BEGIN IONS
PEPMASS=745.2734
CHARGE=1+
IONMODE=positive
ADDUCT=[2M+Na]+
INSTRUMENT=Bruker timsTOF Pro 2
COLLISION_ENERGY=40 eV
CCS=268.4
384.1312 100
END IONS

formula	C16H19F4N3O2
rdbe	7
